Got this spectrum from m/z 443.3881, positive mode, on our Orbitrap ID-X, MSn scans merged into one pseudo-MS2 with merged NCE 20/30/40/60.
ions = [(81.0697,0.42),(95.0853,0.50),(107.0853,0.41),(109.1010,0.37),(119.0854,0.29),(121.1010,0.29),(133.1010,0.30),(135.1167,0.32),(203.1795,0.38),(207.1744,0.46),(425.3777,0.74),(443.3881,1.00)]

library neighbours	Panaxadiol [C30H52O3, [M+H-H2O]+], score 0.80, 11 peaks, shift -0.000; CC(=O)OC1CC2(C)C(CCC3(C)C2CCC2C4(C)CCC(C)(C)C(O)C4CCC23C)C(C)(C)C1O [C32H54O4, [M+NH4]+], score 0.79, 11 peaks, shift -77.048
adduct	[M+H-H2O]+
formula	C30H52O3
fragments	425.3777 C30H49O+; 207.1744 C14H23O+; 203.1795 C15H23+; 135.1167 C10H15+; 109.1010 C8H13+; 107.0853 C8H11+; 95.0853 C7H11+; 81.0697 C6H9+
rdbe	5
np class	Terpenoids / Triterpenoids
smiles	CC(C)=CCCC(C)(O)C1CCC2(C)C1C(O)CC1C3(C)CCC(O)C(C)(C)C3CCC12C
name	Protopanaxadiol
main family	Betulaceae
